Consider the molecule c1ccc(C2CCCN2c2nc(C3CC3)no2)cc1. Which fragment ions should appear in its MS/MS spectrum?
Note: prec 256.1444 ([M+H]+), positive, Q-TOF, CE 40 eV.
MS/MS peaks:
77.0386 2
83.0606 3
91.0545 100
103.0545 4
105.0336 4
115.0544 9
116.0623 23
128.0622 4
129.0702 20
131.0859 69
146.0968 5
CCS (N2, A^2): 155.3
